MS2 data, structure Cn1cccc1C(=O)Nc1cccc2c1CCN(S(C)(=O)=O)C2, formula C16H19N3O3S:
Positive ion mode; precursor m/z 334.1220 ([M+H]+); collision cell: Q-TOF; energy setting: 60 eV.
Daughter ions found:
67.042/9 [C4H5N+]; 78.034/2 [C5H4N+]; 80.049/26 [C5H6N+]; 82.065/40 [C5H8N+]; 108.045/100 [C6H6NO+]; 118.066/2 [C8H8N+]; 128.050/10 [C9H6N+]; 130.065/7 [C9H8N+]; 132.081/2 [C9H10N+]; 145.077/5 [C9H9N2+]; 173.072/5 [C10H9N2O+]; 197.071/2 [C12H9N2O+]
CCS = 172.8
